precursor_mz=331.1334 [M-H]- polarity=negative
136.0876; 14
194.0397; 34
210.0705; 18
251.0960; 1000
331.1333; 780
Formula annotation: C17H21ClN4O. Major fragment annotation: 251.0960 C13H16ClN2O-, 194.0397 C10H9ClNO-. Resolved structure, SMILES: C(C)C(NC(=O)CN1CCn2cncc2C1)c1ccc(Cl)cc1. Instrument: Bruker timsTOF Pro 2. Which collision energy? 20 eV. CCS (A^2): 192.2.
